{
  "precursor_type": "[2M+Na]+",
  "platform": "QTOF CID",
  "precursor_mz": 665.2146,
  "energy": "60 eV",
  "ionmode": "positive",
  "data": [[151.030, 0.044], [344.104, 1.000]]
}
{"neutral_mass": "321.1123", "precursor_ion": "C26H36F6N6NaO2S2+", "formula": "C13H18F3N3OS", "rdbe": "5", "groups": "urea; thiazole; trifluoromethyl", "smiles": "CN(Cc1cscn1)C(=O)NC(C1CCCC1)C(F)(F)F"}
